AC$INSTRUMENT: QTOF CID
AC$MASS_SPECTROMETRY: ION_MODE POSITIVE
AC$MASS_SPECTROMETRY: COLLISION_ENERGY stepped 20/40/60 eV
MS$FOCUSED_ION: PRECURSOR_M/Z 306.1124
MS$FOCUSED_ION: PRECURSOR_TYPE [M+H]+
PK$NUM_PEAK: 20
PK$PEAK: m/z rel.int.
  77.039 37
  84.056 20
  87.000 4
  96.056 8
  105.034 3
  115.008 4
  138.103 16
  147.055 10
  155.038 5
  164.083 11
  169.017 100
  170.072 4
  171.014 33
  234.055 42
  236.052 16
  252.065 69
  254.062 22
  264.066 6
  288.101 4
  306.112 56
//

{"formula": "C14H16ClN5O", "smiles": "O=C(Nc1ccnn1CC1CC1)c1[nH]nc(C2CC2)c1Cl"}
